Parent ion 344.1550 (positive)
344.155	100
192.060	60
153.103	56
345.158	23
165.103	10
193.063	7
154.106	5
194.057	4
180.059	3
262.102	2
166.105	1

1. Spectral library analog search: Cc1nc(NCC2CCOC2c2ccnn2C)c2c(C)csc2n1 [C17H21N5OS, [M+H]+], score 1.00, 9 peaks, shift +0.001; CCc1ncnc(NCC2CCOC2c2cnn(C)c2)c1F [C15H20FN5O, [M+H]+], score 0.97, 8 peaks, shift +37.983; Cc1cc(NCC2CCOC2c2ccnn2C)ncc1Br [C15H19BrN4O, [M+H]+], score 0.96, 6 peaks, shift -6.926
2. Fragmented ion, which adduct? [M+H]+
3. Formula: C17H21N5OS
4. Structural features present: thiophene; pyrazole; pyrimidine
5. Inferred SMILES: CCc1nc(NCC2CCOC2c2ccnn2C)c2ccsc2n1
6. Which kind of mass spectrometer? Bruker timsTOF Pro 2
7. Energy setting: 20 eV
8. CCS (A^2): 181.6
